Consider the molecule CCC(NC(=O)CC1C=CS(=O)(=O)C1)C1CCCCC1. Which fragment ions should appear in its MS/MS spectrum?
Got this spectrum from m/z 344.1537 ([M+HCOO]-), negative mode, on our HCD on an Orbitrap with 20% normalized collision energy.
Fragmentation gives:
5-30%: 234.1857 [C15H24NO-]; 298.1477 [C15H24NO3S-]
>30%: 44.9977
